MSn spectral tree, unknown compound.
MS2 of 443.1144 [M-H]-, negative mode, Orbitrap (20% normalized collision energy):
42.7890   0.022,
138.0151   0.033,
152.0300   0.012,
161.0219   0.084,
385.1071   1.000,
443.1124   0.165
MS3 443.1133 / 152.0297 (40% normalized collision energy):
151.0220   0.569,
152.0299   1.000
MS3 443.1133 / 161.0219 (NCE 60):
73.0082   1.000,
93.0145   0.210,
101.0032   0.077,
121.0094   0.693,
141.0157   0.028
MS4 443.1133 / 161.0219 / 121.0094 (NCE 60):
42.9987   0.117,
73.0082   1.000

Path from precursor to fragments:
C21H22F3O5S-, minus C13H14F3O4 gives C8H8OS-
C21H22F3O5S-, minus C14H18O4S gives C7H4F3O-, minus F2H2 gives C7H2FO-
1. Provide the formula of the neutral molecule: C21H23F3O5S
2. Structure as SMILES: CCOC(COc1ccc(C(F)(F)F)cc1)CSc1ccc(OCC(=O)O)c(C)c1
3. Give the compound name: Seladelpar
